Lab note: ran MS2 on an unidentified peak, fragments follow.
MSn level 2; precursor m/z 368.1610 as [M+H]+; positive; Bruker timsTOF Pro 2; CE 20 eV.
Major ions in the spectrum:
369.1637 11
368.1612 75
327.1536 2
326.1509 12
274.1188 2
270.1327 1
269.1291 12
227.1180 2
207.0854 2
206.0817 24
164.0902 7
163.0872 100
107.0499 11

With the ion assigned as [M+H]+, the free molecule has mass 368.1610 - 1.0073 = 367.1537.
Formula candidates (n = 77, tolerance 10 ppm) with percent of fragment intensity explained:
C13H21N9O2S -0.5 ppm, 93%
C20H21N3O4 +1.4 ppm, 91%
C10H19F2N9O4 +2.5 ppm, 93%
C14H22N7O3P +4.2 ppm, 94%
Result: C20H21N3O4 (+1.4 ppm, RDBE 12). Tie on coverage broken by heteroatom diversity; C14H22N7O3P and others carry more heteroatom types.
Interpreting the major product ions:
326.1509 C18H20N3O3+, loss of ketene (C2H2O)
269.1291 C16H17N2O2+, loss of C4H5NO2
206.0817 C11H12NO3+, loss of C9H10N2O
163.0872 C9H11N2O+, loss of C11H11NO3
107.0499 C7H7O+, loss of C13H15N3O3
Bond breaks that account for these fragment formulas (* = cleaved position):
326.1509 *Nc1ccc(N2CC(C(=O)NCc3cccc(O)c3)CC2=O)cc1
206.0817 *C(=O)CC(*)C(=O)NCc1cccc(O)c1
163.0872 *CN(*)c1ccc(NC(C)=O)cc1
107.0499 *Cc1cccc(O)c1
Conclusion: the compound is CC(=O)Nc1ccc(N2CC(C(=O)NCc3cccc(O)c3)CC2=O)cc1, formula C20H21N3O4.
